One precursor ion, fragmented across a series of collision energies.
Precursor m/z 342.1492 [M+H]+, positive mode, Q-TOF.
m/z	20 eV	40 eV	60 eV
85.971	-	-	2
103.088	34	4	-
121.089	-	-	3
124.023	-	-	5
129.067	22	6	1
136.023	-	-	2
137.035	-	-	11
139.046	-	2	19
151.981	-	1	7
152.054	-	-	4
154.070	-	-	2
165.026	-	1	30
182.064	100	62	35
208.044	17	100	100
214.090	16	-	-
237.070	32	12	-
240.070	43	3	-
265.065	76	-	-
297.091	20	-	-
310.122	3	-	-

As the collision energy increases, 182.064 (C9H12NOS+) gives way to 208.044 (C10H10NO2S+) as the dominant ion.
- Determine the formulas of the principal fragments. 297.091 C13H17N2O4S+; 265.065 C12H13N2O3S+; 240.070 C11H14NO3S+; 237.070 C11H13N2O2S+; 214.090 C10H16NO2S+; 208.044 C10H10NO2S+; 182.064 C9H12NOS+; 129.067 C5H9N2O2+
- What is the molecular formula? C15H23N3O4S
- Propose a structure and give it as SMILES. O=C(CNC(=O)Nc1sc(C(C)(C)C)cc1C(=O)OC)NCC
